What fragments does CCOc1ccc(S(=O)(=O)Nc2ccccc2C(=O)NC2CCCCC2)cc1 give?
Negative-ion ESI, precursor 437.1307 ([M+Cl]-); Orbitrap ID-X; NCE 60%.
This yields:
96.9599 67 HO4S-
108.0216 83
155.9886 62
156.9961 304 C6H5O3S-
182.0609 87
183.0686 218
307.1451 60
308.1530 999
401.1543 166 C21H25N2O4S-
